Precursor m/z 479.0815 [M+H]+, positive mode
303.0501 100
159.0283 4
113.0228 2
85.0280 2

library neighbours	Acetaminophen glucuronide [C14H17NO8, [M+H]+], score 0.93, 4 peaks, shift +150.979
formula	C21H18O13
fragments	303.0501 C15H11O7+, 159.0283 C6H7O5+
class	Flavonoids / Flavonoid glycosides
smiles	O=C(O)C1OC(Oc2c(-c3ccc(O)c(O)c3)oc3cc(O)cc(O)c3c2=O)C(O)C(O)C1O
name	quercetin 3-O-glucuronide
reported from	Vitis vinifera, Betula pendula and 70 more
instrument	Orbitrap ID-X
collision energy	NCE 15%
